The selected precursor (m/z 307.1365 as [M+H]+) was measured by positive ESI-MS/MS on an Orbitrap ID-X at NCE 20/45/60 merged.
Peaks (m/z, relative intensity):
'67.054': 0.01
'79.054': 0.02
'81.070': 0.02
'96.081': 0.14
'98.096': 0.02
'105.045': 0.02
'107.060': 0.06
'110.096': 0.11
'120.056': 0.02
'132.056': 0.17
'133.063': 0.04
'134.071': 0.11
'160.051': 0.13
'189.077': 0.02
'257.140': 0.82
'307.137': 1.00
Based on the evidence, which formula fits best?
C15H16F2N4O
Annotated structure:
C1CC2(CCN1C(=O)Cn1ncc3ncccc31)CC2(F)F
